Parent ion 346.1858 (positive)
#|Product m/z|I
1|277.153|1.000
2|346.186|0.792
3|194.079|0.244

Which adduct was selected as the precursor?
[M+H]+
Formula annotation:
C15H22F3N5O
Molecular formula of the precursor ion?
C15H23F3N5O+
Annotated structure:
c1cnnn1CC1CCCN1C(=O)C1CCN(CC(F)(F)F)CC1
What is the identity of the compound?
4-[(2S)-2-[(1H-1,2,3-triazol-1-yl)methyl]pyrrolidine-1-carbonyl]-1-(2,2,2-trifluoroethyl)piperidine
Instrument:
Bruker timsTOF Pro 2
Collision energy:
20 eV
CCS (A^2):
166.5
